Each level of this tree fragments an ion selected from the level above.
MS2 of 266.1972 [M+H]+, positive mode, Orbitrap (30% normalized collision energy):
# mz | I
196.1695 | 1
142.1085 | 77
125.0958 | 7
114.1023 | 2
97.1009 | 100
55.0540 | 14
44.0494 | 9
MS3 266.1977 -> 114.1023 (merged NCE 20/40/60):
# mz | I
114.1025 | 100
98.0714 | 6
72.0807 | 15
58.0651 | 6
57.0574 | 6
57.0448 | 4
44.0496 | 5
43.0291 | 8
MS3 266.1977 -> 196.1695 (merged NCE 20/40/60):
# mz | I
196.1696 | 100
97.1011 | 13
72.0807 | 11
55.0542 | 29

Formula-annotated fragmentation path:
C13H24N5O+ -(CH2N4)-> C12H22NO+
Q: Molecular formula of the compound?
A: C13H23N5O
Q: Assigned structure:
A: O=C(C1CCCC1(C)C)N(C)CC(C)c1nn[nH]n1
